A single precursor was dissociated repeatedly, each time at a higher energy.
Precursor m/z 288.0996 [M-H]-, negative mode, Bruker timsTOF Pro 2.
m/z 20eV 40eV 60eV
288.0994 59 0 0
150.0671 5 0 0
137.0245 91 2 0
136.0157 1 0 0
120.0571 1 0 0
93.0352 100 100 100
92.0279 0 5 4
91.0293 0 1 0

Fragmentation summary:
137.0245 C7H5O3-, 93.0352 C6H5O-
Best-fit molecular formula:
C14H15N3O4
In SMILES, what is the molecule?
Cn1cc(C(=O)NCCOc2ccc(C(=O)O)cc2)cn1
